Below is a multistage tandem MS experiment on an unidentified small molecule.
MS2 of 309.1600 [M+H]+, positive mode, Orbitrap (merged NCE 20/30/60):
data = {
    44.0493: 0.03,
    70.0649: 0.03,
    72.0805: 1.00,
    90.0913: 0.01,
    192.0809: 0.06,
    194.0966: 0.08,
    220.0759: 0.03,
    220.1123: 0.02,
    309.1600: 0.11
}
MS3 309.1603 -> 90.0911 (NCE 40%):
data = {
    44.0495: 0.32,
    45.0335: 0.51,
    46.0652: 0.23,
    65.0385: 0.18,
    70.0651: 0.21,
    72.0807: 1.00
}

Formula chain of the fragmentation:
C19H21N2O2+ -(C15H9NO)-> C4H12NO+
Write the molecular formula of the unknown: C19H20N2O2. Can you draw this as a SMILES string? CN(C)CCOC(=O)C1c2ccccc2C=Cc2ncccc21.
